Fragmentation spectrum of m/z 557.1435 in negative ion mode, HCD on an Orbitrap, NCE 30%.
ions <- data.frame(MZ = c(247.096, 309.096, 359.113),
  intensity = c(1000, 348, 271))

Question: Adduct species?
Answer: [M+Cl]-
Question: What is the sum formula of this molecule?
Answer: C25H30O12
Question: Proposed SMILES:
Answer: COC(=O)c1c(C)cc(OC(=O)c2c(C)cc(OC)cc2OC)cc1OC1OC(CO)C(O)C(O)C1O
